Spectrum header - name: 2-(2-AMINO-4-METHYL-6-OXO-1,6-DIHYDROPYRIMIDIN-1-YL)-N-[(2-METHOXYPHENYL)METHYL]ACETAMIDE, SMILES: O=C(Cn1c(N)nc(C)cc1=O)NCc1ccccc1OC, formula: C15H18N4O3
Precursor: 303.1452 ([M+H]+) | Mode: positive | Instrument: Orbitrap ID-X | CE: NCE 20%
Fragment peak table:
ms2 = {121.0645: 96, 138.0660: 4, 138.0911: 14, 166.0610: 100, 303.1460: 5}
